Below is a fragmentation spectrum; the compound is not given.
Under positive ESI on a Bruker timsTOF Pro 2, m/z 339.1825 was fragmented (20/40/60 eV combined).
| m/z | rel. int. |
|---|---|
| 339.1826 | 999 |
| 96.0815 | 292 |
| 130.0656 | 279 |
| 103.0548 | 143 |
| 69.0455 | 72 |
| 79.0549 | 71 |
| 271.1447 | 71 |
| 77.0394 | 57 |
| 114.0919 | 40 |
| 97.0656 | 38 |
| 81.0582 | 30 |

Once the [M+H]+ adduct is accounted for, M = 339.1825 - 1.0073 = 338.1752 Da.
How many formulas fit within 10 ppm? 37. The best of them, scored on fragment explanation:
C16H23FN4O3 -0.6 ppm, 94%
C17H27N2O3P -2.1 ppm, 94%
C19H22N4O2 +2.8 ppm, 100%
C12H19FN10O +7.4 ppm, 100%
Parsimony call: C19H22N4O2 (+2.8 ppm, RDBE 11) beats C12H19FN10O, which covers the fragments equally but needs more heteroatom kinds.
Can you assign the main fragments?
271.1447 C16H19N2O2+, loss of C3H4N2
130.0656 C9H8N+, loss of C10H15N3O2
103.0548 C8H7+, loss of C11H16N4O2
96.0815 C6H10N+, loss of C13H13N3O2
79.0549 C6H7+, loss of C13H16N4O2
77.0394 C6H5+, loss of C13H18N4O2; phenyl
69.0455 C3H5N2+, loss of C16H18N2O2
Bond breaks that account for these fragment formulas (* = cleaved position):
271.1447 *CC1CC(O)C(NC(=O)Cc2ccccc2CC#N)C1
130.0656 *Cc1ccccc1CC#N
103.0548 *Cc1ccccc1C*
79.0549 *c1ccccc1*
The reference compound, N#CCc1ccccc1CC(=O)NC1CC(Cn2ccnc2)CC1O, has the formula C19H22N4O2.
